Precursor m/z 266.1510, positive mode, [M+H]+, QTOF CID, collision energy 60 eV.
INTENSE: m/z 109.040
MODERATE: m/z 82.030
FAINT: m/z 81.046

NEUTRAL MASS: 265.1426
CANDIDATE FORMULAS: C12H24ClNO3 (-2.8 ppm), C13H19N3O3 (+4.1 ppm), C13H19F4N (-6.2 ppm), C7H20N7O2P (+8.0 ppm), C10H23N3O3S (-8.6 ppm); 11 CHNOPSFCl formulas within 10 ppm
FORMULA: C13H19N3O3
NAME: 3-[1-(1-methyl-1H-pyrazole-4-carbonyl)piperidin-3-yl]propanoic acid
SMILES: Cn1cc(C(=O)N2CCCC(CCC(=O)O)C2)cn1
